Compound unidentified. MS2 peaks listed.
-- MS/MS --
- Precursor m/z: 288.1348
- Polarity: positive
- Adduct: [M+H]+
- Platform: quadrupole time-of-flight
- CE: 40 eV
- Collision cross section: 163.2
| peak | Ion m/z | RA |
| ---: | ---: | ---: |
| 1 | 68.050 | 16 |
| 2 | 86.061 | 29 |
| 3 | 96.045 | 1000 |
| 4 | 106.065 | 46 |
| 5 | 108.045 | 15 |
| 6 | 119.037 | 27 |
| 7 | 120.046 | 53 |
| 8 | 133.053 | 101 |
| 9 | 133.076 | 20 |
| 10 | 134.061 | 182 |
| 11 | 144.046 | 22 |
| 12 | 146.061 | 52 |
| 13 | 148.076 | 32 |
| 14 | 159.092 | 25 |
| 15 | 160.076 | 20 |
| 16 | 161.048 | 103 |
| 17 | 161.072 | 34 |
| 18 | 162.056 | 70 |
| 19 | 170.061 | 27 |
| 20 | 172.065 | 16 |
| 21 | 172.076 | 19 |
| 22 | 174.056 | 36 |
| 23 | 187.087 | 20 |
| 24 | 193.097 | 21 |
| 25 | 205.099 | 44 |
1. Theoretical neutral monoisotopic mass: 287.1270
2. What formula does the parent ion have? C15H18N3O3+
3. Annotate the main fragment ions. 161.048 C9H7NO2+; 134.061 C8H8NO+; 96.045 C5H6NO+
4. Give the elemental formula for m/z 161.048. C9H7NO2+
5. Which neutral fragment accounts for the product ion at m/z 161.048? C6H11N2O
6. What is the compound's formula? C15H17N3O3
7. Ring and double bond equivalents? 9
8. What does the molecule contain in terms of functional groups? amide, aniline nitrogen, benzene ring
9. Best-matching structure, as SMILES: O1c2ccccc2N(Cc2cnc(C)o2)CC1C(=O)NC
